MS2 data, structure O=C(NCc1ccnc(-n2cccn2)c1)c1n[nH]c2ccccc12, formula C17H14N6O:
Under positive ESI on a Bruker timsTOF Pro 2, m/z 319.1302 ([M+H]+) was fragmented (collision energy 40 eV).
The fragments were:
n	Mass	INTENSITY	Ion
1	175.098	28	C9H11N4+
2	166.050	3
3	164.035	3
4	158.072	14	C9H8N3+
5	146.072	6	C8H8N3+
6	145.040	100	C8H5N2O+
7	136.040	2
8	131.061	4
9	117.046	5	C7H5N2+
10	107.061	2	C6H7N2+
11	90.034	4	C6H4N+
12	89.039	2
CCS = 177.5
